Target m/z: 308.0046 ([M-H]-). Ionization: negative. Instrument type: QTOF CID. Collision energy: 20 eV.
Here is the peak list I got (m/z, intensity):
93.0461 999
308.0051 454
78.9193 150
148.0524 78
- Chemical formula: C12H12BrN3O2
- Write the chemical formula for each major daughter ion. 148.0524 C7H6N3O-, 93.0461 C5H5N2-, 78.9193 Br-
- Which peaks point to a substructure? 78.9193 = bromide
- Output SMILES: Cc1cc(Br)oc1C(=O)NCCc1ccnnc1
